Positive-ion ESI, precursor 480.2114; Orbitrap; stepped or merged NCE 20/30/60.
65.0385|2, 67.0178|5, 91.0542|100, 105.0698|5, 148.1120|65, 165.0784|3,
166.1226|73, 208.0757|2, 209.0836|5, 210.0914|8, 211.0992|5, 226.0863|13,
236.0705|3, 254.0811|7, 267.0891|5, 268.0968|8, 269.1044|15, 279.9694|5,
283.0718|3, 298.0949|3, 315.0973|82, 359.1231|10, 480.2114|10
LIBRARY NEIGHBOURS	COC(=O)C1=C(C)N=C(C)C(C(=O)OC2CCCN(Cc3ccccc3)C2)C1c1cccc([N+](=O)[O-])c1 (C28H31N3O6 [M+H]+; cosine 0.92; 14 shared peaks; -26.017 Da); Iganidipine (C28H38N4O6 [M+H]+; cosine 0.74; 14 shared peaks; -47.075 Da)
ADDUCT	[M+H]+
CANDIDATE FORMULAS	C25H24F3N7 (-0.8 ppm), C25H32F2NO4P (+0.9 ppm), C18H39ClNO9P (-2.0 ppm), C26H29N3O6 (-3.2 ppm), C16H32F3N5O6S (+3.3 ppm); 112 CHNOPSFCl formulas within 5 ppm
FORMULA	C26H29N3O6
FRAGMENTS	315.0973 C16H15N2O5+; 269.1044 C16H15NO3+; 166.1226 C10H16NO+; 148.1120 C10H14N+; 91.0542 C7H7+
RDBE	14
CLASS	Organoheterocyclic compounds > Pyridines and derivatives > Hydropyridines
NAME	Nicardipine
SMILES	C(=O)(OC)C1=C(C)NC(C)=C(C(=O)OCCN(C)Cc2ccccc2)C1c1cccc([N+](=O)[O-])c1
